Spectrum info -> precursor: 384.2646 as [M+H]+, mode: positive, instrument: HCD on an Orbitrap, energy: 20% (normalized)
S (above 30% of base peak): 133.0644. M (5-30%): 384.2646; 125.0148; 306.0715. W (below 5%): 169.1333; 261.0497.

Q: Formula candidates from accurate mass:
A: C23H33N3O2 (+0.1 ppm), C14H35FN7O2P (-0.2 ppm), C15H37N5O4S (+1.8 ppm), C18H33F4N3O (+3.5 ppm), C13H34FN9OS (-4.7 ppm); 16 CHNOPSFCl formulas within 5 ppm
Q: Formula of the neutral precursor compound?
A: C23H33N3O2
Q: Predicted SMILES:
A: CN1CCN(CC#CCOC2CCN(Cc3ccc4c(c3)CCO4)CC2)CC1
